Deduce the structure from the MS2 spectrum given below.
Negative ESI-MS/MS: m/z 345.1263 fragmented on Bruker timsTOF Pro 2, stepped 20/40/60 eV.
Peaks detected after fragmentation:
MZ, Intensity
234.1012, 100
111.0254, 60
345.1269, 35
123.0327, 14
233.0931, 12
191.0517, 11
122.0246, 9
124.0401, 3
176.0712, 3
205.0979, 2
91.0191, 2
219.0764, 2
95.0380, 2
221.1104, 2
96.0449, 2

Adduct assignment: [M-H]-. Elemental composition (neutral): C18H19FN2O4. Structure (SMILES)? CN1CC(NC(=O)c2ccc(COc3ccc(F)cc3)o2)CCC1=O. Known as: 5-[(4-fluorophenoxy)methyl]-N-(1-methyl-6-oxopiperidin-3-yl)furan-2-carboxamide.
